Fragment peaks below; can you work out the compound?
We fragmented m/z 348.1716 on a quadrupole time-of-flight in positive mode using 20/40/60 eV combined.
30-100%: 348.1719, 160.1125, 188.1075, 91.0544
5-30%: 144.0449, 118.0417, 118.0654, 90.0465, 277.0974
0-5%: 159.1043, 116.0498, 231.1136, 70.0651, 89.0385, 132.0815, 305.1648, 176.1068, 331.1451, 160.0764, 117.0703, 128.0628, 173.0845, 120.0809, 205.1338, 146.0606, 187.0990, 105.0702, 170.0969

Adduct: [M+H]+
Formula: C21H21N3O2
Smiles: O=C(NCc1ccc(C(=O)N2CCCC2)cc1)c1c[nH]c2ccccc12
